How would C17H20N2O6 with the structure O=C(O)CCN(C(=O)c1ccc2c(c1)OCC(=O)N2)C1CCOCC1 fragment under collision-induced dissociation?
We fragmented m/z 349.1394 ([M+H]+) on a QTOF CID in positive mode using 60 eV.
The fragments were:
65.0387: 12 / 77.0390: 9 / 78.0341: 15 /
92.0499: 42 / 93.0336: 3 / 105.0339: 13 /
106.0291: 57 / 120.0447: 28 / 148.0400: 100 /
176.0350: 96
